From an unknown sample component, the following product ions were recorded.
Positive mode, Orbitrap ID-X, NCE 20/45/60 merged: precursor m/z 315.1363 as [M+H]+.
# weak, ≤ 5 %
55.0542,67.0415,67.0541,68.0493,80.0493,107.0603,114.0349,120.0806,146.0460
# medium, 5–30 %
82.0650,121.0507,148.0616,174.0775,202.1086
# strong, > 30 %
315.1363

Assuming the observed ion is [M+H]+, M is 315.1363 - 1.0073 = 314.1290 Da.
Accurate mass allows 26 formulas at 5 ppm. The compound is C15H15FN6O (-0.4 ppm, 11 rings plus double bonds).
Breaking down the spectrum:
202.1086 C10H12N5+, loss of C5H4FNO
174.0775 C8H8N5+, loss of C7H8FNO
148.0616 C6H6N5+, loss of C9H10FNO
121.0507 C5H5N4+, loss of C10H11FN2O
82.0650 C5H8N+, loss of C10H8FN5O
55.0542 C4H7+, loss of C11H9FN6O
Structural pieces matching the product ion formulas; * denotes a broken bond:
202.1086 *CC1CCN(c2ccc3nncn3n2)C1
174.0775 *CCN(C*)c1ccc2nncn2n1
121.0507 *c1ccc2nncn2n1
82.0650 *CC1CCN(*)C1
Spectrum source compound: Fc1ccc(OCC2CCN(c3ccc4nncn4n3)C2)nc1, C15H15FN6O.
